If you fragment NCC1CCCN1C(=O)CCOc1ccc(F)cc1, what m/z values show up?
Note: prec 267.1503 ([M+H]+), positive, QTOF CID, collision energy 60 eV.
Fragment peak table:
ProductMz Height Ion
74.0164 0.11
75.0241 0.18
77.0401 0.08
82.0664 0.04 C5H8N+
84.0818 0.34 C5H10N+
95.0301 1.00 C6H4F+
97.0455 0.19 C6H6F+
123.0361 0.06
125.0408 0.12 C7H6FO+
138.0924 0.03
CCS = 237.8
